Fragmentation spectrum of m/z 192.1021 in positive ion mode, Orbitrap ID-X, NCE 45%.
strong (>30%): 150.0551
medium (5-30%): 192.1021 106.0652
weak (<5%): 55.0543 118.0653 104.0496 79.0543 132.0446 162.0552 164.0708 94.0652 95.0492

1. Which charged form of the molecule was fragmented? [M+H]+
2. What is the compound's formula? C11H13NO2
3. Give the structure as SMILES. C1CCN(c2cccc(C(=O)O)c2)C1
